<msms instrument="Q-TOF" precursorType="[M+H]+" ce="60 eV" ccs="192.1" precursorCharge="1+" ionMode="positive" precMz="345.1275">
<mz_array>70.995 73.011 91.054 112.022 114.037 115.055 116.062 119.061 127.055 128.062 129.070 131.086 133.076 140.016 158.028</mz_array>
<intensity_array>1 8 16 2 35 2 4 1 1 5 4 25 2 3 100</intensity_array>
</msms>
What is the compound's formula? C18H20N2O3S. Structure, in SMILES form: Cc1nc(C)c(C(=O)OCC(=O)NC2CCCc3ccccc32)s1.
